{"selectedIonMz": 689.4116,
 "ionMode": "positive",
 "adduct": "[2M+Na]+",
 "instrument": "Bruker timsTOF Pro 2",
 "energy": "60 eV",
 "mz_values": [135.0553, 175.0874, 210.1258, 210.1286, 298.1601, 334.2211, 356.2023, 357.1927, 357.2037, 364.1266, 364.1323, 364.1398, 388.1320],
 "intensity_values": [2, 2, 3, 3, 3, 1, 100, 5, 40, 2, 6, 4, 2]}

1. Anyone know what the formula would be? C20H28FNO2
2. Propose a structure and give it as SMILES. C1COCCC1(CNC(=O)CCC1CCCC1)c1cccc(F)c1
